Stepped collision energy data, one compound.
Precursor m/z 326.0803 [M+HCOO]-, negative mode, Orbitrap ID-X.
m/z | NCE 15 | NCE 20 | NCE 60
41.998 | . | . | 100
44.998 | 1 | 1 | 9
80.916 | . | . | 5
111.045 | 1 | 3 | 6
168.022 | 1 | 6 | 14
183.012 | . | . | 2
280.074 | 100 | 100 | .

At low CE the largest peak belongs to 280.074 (C14H15ClNO3-); by high CE, 41.998 (CNO-) is largest.
1. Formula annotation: C14H16ClNO3
2. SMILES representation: Cc1ccc(C(=O)NC2CCC(C(=O)O)C2)cc1Cl
